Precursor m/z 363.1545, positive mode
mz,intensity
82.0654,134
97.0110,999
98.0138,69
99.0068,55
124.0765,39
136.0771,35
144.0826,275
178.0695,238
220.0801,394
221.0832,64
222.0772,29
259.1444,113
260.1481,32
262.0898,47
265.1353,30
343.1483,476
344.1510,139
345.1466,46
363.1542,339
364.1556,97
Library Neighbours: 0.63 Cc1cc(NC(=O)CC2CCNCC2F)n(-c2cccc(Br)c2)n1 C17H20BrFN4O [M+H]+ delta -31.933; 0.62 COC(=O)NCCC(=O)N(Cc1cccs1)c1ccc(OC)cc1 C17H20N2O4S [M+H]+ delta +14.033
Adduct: [M+H]+
Neutral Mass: 362.1464
Formula: C19H23FN2O2S
Precursor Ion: C19H24FN2O2S+
Smiles: COc1ccc(N(Cc2cccs2)C(=O)CC2CCNCC2F)cc1
Instrument: Bruker timsTOF Pro 2
Collision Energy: 20 eV
Ccs: 187.5
